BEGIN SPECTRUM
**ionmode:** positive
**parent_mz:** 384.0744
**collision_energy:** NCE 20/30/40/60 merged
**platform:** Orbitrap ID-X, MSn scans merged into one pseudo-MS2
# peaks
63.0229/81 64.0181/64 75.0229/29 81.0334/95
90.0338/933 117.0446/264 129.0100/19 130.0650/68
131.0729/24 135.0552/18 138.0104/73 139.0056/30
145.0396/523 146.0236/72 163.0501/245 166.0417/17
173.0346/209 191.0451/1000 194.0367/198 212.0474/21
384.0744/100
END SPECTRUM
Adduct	[M+H]+
Formula	C19H14ClN3O4
Smiles	O=C(OC1CCN(c2ccccc2Cl)C1=O)c1n[nH]c(=O)c2ccccc12
